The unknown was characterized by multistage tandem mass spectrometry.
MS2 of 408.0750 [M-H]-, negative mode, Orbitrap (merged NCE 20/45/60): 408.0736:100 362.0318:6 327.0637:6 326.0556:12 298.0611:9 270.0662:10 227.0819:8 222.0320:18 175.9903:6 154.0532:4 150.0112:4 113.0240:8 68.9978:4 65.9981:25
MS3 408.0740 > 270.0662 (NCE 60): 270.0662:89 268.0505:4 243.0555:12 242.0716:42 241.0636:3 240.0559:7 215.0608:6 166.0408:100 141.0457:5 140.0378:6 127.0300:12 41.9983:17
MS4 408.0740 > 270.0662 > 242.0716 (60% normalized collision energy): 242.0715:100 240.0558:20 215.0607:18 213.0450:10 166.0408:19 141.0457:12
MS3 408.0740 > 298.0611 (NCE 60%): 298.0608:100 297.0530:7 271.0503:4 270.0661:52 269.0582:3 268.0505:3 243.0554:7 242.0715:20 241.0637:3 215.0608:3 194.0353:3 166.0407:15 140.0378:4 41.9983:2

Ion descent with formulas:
C21H15ClN3O4- -(C4H7ClO3)-> C17H8N3O- -(CO)-> C16H8N3-
{"formula": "C21H16ClN3O4", "smiles": "CCOC(=O)c1c(Nc2ccccc2Cl)oc(C=C2C=Nc3ncccc32)c1O", "name": "Cdc7-IN-1"}
